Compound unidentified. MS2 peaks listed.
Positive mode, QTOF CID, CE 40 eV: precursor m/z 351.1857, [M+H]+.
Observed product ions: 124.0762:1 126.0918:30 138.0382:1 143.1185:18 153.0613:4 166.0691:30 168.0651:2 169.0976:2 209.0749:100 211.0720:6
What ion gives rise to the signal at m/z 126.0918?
C7H12NO+
Formula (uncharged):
C17H26N4O2S
Rings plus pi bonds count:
7
Present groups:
amide, urea, piperidine, thiazole
What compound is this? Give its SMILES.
NC(=O)CC1CCCN(C(=O)NCCc2nc3c(s2)CCCC3)C1
Which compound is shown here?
3-(carbamoylmethyl)-N-[2-(4,5,6,7-tetrahydro-1,3-benzothiazol-2-yl)ethyl]piperidine-1-carboxamide
